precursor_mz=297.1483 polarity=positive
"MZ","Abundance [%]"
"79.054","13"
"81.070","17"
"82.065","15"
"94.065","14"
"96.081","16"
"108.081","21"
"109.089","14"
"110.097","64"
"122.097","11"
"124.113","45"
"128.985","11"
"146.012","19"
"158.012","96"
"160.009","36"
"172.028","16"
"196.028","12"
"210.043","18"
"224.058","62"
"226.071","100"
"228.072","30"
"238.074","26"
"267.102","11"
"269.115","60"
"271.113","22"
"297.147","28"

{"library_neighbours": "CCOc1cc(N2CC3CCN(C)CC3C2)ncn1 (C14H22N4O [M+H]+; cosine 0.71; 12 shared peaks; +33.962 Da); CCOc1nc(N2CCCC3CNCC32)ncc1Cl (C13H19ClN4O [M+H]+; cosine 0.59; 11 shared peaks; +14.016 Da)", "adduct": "[M+H]+", "candidate_formulas": "C14H21ClN4O (+2.1 ppm), C12H25O6P (+7.3 ppm), C11H25ClN4OS (-9.2 ppm); 32 CHNOPSFCl formulas within 10 ppm", "formula": "C14H21ClN4O", "smiles": "CCOc1nc(N2CC3CCN(C)CC3C2)ncc1Cl", "instrument": "Bruker timsTOF Pro 2", "collision_energy": "40 eV", "ccs": "178.8"}
